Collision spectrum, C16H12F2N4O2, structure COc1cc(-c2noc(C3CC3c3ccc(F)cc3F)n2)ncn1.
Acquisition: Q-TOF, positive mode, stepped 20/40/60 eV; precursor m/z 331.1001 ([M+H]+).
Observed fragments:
peak_mz|INTENSITY|ion
331.1023|999|C16H13F2N4O2+
290.0746|26|
191.0426|26|C10H5F2N2+
181.0469|130|
163.0364|193|
153.0519|205|C9H7F2+
152.0462|73|
151.0416|94|
143.0300|31|
133.0458|196|
127.0363|144|C7H5F2+
111.0198|32|
